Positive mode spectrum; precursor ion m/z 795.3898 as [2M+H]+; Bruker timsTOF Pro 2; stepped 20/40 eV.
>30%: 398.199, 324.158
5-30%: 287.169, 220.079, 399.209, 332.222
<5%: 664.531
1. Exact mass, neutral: 397.1914
2. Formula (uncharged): C21H24FN5O2
